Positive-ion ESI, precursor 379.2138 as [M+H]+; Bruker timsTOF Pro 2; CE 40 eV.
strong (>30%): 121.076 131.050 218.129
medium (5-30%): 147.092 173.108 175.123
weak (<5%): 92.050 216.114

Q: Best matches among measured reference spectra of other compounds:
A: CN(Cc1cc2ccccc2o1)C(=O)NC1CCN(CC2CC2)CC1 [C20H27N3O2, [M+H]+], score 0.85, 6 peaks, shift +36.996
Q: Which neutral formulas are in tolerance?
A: C17H29F3N4S (+0.1 ppm), C22H26N4O2 (+2.5 ppm), C22H31FO2S (+9.6 ppm); 50 CHNOPSFCl formulas within 10 ppm
Q: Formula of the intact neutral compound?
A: C22H26N4O2
Q: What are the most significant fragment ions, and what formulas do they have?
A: 218.129 C12H16N3O+, 175.123 C11H15N2+, 173.108 C11H13N2+, 147.092 C9H11N2+, 131.050 C9H7O+, 121.076 C7H9N2+
Q: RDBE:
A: 12
Q: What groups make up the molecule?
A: urea, benzene ring, pyridine, piperidine, furan
Q: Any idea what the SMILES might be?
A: Cc1ccc(N2CCC(NC(=O)N(C)Cc3cc4ccccc4o3)CC2)nc1
